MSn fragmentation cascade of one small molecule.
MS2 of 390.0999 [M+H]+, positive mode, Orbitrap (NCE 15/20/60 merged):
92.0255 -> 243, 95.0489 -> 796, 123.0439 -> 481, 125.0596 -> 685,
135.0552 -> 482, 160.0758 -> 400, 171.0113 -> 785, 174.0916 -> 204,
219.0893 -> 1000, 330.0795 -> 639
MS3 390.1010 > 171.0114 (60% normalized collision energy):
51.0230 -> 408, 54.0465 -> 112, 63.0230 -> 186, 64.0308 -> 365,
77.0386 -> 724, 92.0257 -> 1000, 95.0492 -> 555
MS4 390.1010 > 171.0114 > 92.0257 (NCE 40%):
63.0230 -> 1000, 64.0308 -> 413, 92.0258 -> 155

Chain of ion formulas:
C19H20NO6S+ -(C12H13NO3)-> C7H7O3S+ -(CH3O2S)-> C6H4O+
Formula	C19H19NO6S
Name	Indeglitazar
Smiles	c12ccc(OC)cc1c(CCC(=O)O)cn2S(=O)(=O)c1ccc(OC)cc1
